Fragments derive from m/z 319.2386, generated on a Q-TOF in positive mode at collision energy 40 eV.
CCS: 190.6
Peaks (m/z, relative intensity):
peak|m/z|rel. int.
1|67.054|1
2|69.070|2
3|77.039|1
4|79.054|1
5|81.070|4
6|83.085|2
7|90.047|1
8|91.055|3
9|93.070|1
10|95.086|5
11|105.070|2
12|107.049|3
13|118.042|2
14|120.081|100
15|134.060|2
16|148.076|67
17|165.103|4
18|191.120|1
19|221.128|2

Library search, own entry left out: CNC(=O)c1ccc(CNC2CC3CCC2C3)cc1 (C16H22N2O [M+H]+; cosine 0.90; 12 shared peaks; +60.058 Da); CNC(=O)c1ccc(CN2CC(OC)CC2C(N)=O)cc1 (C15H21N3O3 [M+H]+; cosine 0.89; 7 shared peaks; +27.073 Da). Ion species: [M+H]+. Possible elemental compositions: C12H30N8S (-0.3 ppm), C16H31FN2O3 (-1.7 ppm), C19H30N2O2 (+1.9 ppm); 10 CHNOPSFCl formulas within 10 ppm. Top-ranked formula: C19H30N2O2. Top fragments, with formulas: 165.103 C9H13N2O+; 148.076 C9H10NO+; 120.081 C8H10N+; 107.049 C7H7O+; 95.086 C7H11+; 81.070 C6H9+. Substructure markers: 91.055 = benzyl/tropylium. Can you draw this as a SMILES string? CCC(CC)C1CC(NCc2ccc(C(=O)NC)cc2)CCO1.
